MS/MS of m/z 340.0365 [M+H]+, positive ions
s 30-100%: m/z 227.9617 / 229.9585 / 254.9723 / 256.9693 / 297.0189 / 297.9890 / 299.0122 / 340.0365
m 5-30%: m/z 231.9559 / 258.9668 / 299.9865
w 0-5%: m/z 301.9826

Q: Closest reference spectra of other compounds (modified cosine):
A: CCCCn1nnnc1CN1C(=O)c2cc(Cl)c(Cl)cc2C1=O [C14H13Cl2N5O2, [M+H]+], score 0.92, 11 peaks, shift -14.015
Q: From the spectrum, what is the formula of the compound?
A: C13H11Cl2N5O2
Q: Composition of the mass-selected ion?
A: C13H12Cl2N5O2+
Q: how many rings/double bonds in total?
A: 10
Q: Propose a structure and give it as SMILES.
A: CCCn1nnnc1CN1C(=O)c2cc(Cl)c(Cl)cc2C1=O
Q: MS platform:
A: Bruker timsTOF Pro 2
Q: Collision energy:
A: 20 eV
Q: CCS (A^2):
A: 173.0
